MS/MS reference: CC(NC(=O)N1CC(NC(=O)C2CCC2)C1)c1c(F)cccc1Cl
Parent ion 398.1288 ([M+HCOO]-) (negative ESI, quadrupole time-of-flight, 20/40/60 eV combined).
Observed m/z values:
mz, Abundance
98.0622, 5
117.0699, 6
120.0560, 12
124.0764, 59
148.0846, 8
148.0884, 7
150.0645, 5
153.1031, 46
178.1002, 68
332.1174, 33
338.0995, 7
352.1242, 100
CCS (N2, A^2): 196.5
